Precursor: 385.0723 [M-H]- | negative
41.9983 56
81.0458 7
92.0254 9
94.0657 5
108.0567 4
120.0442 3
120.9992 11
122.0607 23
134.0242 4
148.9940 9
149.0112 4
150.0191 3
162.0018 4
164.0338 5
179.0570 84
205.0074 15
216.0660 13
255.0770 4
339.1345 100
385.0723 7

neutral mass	386.0797
candidate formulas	C16H14N6O4S (-0.4 ppm), C11H17F3N6O2S2 (-2.8 ppm), C9H11F5N10S (-3.4 ppm), C11H9F3N10O3 (-4.0 ppm); 99 CHNOPSFCl formulas within 5 ppm
formula	C16H14N6O4S
fragments	205.0074 C9H5N2O2S-; 179.0570 C7H7N4O2-; 164.0338 C6H4N4O2-; 162.0018 C8H4NOS-; 148.9940 C7H3NOS-; 120.9992 C6H3NS-; 81.0458 C4H5N2-; 41.9983 CNO-
smiles	Cn1ccnc1C1(CNC(=O)c2cc3cc[nH]c(=O)c3s2)NC(=O)NC1=O
instrument	Orbitrap ID-X, MSn scans merged into one pseudo-MS2
collision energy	NCE 15/20/40/60 merged
